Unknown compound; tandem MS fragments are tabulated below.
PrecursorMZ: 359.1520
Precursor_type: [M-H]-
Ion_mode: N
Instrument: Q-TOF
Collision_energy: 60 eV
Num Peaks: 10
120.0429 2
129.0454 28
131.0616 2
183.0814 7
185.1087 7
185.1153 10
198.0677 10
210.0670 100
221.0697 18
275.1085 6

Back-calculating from [M-H]-, 359.1520 + 1.0073 yields a neutral mass of 360.1593 Da.
77 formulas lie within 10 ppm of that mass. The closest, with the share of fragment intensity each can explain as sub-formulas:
C14H20N10S -0.1 ppm, 100%
C16H23F3N4S -0.8 ppm, 100%
C18H21FN4O3 -1.4 ppm, 100%
C21H20N4O2 +1.8 ppm, 100%
C11H18F2N10O2 +2.9 ppm, 100%
Coverage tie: C21H20N4O2 and C14H20N10S. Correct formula C21H20N4O2, mass error +1.8 ppm, RDBE 14.
Candidate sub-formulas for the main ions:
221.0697 C14H9N2O-, loss of C7H10N2O
210.0670 C12H8N3O-, loss of C9H11NO
198.0677 C11H8N3O-, loss of C10H11NO
185.1087 C12H13N2-, loss of C9H6N2O2
Compound: NC(=O)c1cccc(C(=O)Nc2ccc(-c3cn4c(n3)CCCC4)cc2)c1; Formula: C21H20N4O2
